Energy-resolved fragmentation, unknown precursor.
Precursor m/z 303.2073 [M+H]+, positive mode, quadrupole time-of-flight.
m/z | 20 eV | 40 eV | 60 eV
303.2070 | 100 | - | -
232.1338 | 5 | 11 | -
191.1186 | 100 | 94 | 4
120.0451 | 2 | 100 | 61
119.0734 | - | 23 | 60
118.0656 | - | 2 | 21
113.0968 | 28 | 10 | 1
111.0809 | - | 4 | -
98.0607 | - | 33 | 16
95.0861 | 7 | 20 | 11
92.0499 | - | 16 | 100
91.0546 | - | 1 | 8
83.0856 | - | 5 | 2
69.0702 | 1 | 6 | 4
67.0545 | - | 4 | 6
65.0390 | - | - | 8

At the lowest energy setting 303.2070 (C18H27N2O2+) is the base peak; at the highest, 92.0499 (C6H6N+) is.
fragments: 232.1338 C14H18NO2+; 191.1186 C11H15N2O+; 120.0451 C7H6NO+; 119.0734 C8H9N+; 118.0656 C8H8N+; 113.0968 C7H13O+; 98.0607 C5H8NO+; 95.0861 C7H11+
formula: C18H26N2O2
smiles: C1CC(C(C)Nc2cccc(C(=O)N3CCCC3)c2)CCO1
